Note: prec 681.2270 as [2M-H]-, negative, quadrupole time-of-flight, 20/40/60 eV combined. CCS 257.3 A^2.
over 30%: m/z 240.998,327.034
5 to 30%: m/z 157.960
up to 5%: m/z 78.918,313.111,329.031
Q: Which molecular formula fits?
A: C15H17F2N3O4
